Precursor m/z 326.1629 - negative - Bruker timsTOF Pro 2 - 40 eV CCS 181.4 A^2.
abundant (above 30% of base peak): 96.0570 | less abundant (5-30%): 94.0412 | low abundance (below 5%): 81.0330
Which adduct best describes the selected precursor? [M-H]-. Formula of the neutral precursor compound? C17H21N5O2. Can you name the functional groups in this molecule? amide, lactam, benzene ring. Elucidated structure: Cc1ccc(CN2CCC(NC(=O)Cc3cnnn3C)C2=O)cc1. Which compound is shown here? 2-(1-methyl-1H-1,2,3-triazol-5-yl)-N-{1-[(4-methylphenyl)methyl]-2-oxopyrrolidin-3-yl}acetamide.
